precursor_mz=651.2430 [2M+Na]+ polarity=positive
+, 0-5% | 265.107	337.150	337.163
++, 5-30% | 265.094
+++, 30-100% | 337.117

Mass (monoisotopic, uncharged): 314.1267. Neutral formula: C17H18N2O4. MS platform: Bruker timsTOF Pro 2. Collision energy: 60 eV. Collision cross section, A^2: 263.8.
